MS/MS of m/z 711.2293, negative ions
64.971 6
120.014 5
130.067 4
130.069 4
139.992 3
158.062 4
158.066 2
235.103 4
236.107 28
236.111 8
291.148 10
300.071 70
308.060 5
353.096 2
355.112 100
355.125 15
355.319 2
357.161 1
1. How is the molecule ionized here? [2M-H]-
2. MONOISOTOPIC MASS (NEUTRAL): 356.1195
3. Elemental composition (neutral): C19H20N2O3S
4. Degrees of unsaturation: 11
5. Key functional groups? amide; sulfonamide; benzene ring
6. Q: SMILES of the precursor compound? O=C(c1cccc(S(=O)(=O)NC2CC2)c1)N1CCc2ccccc2C1
7. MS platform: Bruker timsTOF Pro 2
8. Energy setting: 60 eV
9. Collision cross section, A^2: 253.7
